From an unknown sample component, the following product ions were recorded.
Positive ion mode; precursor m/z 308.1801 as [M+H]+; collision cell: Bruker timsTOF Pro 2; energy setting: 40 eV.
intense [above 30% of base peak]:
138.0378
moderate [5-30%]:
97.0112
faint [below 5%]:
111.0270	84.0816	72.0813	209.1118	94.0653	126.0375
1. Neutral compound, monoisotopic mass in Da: 307.1718
2. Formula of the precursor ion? C16H26N3OS+
3. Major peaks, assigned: 138.0378 C7H8NS+
4. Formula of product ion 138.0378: C7H8NS+
5. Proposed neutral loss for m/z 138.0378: C9H18N2O
6. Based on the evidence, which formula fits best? C16H25N3OS
7. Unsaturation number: 6
8. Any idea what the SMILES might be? C(NC(C(=O)N1CCCC1)C(C)C)c1nc2c(s1)CCC2
